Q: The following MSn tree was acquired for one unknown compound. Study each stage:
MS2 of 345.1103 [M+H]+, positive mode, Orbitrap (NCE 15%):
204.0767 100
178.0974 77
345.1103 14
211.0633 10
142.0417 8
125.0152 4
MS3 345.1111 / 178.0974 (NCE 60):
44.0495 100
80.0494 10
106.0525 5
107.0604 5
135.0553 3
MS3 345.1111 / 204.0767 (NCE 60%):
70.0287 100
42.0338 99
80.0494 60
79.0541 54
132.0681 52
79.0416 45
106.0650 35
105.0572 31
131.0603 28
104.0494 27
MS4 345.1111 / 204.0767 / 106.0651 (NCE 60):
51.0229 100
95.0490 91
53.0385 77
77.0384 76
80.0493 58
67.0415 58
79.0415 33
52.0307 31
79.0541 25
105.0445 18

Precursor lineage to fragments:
C17H18ClN4O2+, minus C8H6ClNO gives C9H12N3O+
C17H18ClN4O2+, minus C7H8ClN gives C10H10N3O2+, minus C3H2N2O2 gives C7H8N+
1. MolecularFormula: C17H17ClN4O2
2. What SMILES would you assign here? c1(-c2cnn(CCNC(=O)NCc3ccc(Cl)cc3)c2)ccoc1
